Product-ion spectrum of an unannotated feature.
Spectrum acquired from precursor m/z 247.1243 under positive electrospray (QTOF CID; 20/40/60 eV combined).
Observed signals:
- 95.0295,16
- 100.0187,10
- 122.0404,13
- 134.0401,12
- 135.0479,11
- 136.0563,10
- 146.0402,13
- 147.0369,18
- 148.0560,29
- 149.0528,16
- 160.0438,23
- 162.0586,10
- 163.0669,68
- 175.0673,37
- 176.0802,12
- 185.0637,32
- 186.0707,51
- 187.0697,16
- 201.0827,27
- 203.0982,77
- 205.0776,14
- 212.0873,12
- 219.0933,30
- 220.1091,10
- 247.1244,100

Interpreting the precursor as [M+H]+ gives M = 247.1243 - 1.0073, i.e. 246.1170 Da.
12 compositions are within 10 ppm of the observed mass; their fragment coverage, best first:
C14H15FN2O +0.7 ppm, 85%
C7H12F2N8 +7.0 ppm, 76%
C9H18N4O2S +8.0 ppm, 73%
C11H16F2N2O2 -3.9 ppm, 32%
Fragment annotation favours C14H15FN2O, with a +0.7 ppm error and RDBE of 8.
Can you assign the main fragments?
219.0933 C12H12FN2O+, loss of ethylene (C2H4)
203.0982 C12H12FN2+, loss of C2H4O
186.0707 C12H9FN+, loss of C2H7NO
185.0637 C12H8FN+, loss of C2H8NO
175.0673 C10H8FN2+, loss of C4H8O
163.0669 C9H8FN2+, loss of C5H8O
148.0560 C9H7FN+, loss of C5H9NO
Fragment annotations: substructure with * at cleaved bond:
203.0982 *N(CC1(*)CCC1)c1cccc(F)c1C#N
175.0673 *CCN(C*)c1cccc(F)c1C#N
Compound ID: 2-fluoro-6-{5-oxa-8-azaspiro[3.5]nonan-8-yl}benzonitrile; molecular formula C14H15FN2O; SMILES N#Cc1c(F)cccc1N1CCOC2(CCC2)C1
